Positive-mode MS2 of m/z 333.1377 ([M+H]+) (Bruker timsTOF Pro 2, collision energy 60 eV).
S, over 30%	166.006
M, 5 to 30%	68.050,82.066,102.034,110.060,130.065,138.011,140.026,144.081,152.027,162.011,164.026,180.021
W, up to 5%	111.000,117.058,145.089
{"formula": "C18H21ClN2O2", "groups": "amide; benzene ring; aryl chloride", "smiles": "c1(C)noc(C)c1CCC(=O)N1CCCCc2cc(Cl)ccc21"}
